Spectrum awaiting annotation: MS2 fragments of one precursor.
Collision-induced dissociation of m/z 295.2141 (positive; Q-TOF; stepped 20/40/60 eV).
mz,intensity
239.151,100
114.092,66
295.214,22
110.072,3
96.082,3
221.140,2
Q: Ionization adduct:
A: [M+H]+
Q: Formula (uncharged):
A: C15H26N4O2
Q: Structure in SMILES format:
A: Cc1cc(NC(=O)CN2CCC(O)CC2)n(C(C)(C)C)n1
